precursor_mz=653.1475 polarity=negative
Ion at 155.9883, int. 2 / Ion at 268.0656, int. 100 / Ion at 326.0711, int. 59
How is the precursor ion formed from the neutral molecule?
[2M-H]-
Mass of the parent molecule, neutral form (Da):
327.0777
Provide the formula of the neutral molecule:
C14H17NO6S
Q: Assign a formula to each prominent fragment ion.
326.0711 C14H16NO6S-; 268.0656 C12H14NO4S-
Output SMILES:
O=C(O)COc1ccc(S(=O)(=O)N2CCC23CCOC3)cc1
So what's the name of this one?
2-(4-{6-oxa-1-azaspiro[3.4]octane-1-sulfonyl}phenoxy)acetic acid
Instrument:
Bruker timsTOF Pro 2
Energy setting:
20/40/60 eV combined
Collision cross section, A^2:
243.3
